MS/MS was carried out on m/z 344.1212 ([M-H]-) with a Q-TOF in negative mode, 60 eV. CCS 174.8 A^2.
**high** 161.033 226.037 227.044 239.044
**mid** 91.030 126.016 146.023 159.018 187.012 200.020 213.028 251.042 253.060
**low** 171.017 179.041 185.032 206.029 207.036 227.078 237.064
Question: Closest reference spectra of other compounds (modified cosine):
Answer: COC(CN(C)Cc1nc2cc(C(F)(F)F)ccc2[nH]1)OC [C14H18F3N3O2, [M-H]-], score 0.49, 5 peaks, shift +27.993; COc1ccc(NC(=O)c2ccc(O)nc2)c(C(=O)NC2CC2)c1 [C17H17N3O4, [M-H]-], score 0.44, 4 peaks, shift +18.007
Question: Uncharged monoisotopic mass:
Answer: 345.1300
Question: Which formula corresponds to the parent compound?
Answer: C15H18F3N3O3
Question: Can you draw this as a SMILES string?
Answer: CNC(=O)C1CCCC1Nc1nc(C(F)(F)F)ccc1C(=O)OC
